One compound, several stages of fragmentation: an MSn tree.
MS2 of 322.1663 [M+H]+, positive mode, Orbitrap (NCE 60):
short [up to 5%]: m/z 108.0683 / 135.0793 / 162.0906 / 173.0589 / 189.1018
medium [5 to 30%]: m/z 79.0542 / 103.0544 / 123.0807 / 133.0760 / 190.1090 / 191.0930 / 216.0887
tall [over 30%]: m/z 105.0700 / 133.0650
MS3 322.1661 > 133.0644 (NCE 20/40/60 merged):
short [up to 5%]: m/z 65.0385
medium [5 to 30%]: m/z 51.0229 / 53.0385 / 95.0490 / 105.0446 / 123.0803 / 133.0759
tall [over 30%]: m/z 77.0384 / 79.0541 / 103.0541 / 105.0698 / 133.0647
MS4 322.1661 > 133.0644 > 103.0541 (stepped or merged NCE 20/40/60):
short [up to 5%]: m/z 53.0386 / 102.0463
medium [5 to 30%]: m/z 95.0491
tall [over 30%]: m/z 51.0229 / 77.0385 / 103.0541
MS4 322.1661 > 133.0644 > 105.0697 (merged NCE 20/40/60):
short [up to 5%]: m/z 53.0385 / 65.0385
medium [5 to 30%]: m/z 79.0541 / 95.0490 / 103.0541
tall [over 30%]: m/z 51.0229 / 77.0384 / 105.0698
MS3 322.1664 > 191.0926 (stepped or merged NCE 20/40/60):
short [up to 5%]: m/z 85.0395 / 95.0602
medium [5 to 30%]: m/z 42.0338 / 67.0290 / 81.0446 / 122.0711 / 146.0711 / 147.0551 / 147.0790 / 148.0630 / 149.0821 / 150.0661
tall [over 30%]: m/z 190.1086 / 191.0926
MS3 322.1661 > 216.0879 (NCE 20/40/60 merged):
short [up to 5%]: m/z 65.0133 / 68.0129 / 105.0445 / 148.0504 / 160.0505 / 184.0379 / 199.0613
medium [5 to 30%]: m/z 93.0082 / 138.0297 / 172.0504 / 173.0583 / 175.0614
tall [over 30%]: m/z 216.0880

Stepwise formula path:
C18H20N5O+ -(C9H11N5)-> C9H9O+ -(CH2O)-> C8H7+
C18H20N5O+ -(C9H11N5)-> C9H9O+ -(CO)-> C8H9+
C18H20N5O+ -(C8H10)-> C10H10N5O+
FORMULA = C18H19N5O
SMILES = Cc1ccc(C)c(C(=O)Nc2cnc(-n3nc(C)cc3C)nc2)c1
